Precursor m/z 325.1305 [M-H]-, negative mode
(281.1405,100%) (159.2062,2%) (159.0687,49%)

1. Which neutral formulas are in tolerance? C17H18N4O3 (-0.3 ppm), C16H22O7 (+3.8 ppm), C7H19ClF4N8 (+6.3 ppm), C10H23N4O6P (+6.9 ppm), C17H23FO3S (+7.9 ppm); 45 CHNOPSFCl formulas within 10 ppm
2. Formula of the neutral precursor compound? C17H18N4O3
3. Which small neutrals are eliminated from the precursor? CO2 (carbon dioxide) to 281.1405
4. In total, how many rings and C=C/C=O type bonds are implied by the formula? 11
5. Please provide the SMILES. O=C(O)C1(C(=O)Nc2cccc(-c3nnc[nH]3)c2)CC2(CCC2)C1
6. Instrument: Bruker timsTOF Pro 2
7. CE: 20 eV
8. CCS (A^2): 198.0
